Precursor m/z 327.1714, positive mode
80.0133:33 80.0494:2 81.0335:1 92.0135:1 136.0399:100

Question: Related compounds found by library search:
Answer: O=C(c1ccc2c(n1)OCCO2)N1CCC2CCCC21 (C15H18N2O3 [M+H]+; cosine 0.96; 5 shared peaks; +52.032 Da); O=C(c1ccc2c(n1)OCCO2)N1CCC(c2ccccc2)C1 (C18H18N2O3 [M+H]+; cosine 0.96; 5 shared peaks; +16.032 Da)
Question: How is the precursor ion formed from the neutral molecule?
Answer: [M+H]+
Question: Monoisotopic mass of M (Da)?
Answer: 326.1630
Question: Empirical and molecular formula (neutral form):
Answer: C19H22N2O3
Question: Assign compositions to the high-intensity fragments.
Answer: 136.0399 C7H6NO2+; 80.0133 C4H2NO+
Question: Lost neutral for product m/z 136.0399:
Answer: C12H17NO
Question: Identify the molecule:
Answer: N-(4-methylphenyl)-N-(2-methylpropyl)-2H,3H-[1,4]dioxino[2,3-b]pyridine-6-carboxamide
Question: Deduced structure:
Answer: Cc1ccc(N(CC(C)C)C(=O)c2ccc3c(n2)OCCO3)cc1
Question: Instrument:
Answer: Bruker timsTOF Pro 2
Question: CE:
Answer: 60 eV
Question: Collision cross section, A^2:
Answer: 179.4
